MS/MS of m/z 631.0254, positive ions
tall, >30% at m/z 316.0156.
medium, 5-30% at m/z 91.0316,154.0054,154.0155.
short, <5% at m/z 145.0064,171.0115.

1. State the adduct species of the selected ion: [2M+H]+
2. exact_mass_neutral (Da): 315.0081
3. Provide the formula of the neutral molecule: C11H10ClN3O4S
4. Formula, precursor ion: C22H21Cl2N6O8S2+
5. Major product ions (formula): 154.0054 C7H5ClNO+; 145.0064 C4H5N2O2S+
6. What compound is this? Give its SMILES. Cn1cnc(S(=O)(=O)Nc2ccc(C(=O)O)c(Cl)c2)c1
7. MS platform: Bruker timsTOF Pro 2
8. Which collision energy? 20/40/60 eV combined
9. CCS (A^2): 221.6
